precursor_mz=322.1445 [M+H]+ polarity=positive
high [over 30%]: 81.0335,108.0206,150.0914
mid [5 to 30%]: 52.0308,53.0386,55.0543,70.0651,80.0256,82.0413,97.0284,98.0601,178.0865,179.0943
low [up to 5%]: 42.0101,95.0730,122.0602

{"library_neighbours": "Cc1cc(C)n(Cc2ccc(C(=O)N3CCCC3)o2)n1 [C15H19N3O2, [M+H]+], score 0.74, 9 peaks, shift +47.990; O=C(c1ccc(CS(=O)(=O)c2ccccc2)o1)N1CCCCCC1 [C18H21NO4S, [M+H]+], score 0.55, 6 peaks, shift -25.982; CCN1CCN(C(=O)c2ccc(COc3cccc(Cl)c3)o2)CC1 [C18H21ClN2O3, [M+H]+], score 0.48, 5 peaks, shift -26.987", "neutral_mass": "321.1365", "candidate_formulas": "C14H25Cl2N3O (-0.8 ppm), C20H19NO3 (+2.3 ppm), C14H21F2NO5 (-4.8 ppm); 21 CHNOPSFCl formulas within 5 ppm", "formula": "C20H19NO3", "smiles": "O=C(c1ccc(COc2cccc3ccccc23)o1)N1CCCC1", "instrument": "Orbitrap ID-X", "collision_energy": "NCE 60"}
